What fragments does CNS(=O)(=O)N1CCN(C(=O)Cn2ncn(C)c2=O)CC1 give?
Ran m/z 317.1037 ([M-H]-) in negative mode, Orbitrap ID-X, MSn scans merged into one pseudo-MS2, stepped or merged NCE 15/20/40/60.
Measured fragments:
TALL (30-100%)	41.9984 [CNO-]	99.0200	168.0777 [C7H10N3O2-]	261.0660
MEDIUM (5-30%)	44.9980	63.9623 [O2S-]	64.9701 [HO2S-]	178.0654 [C5H12N3O2S-]
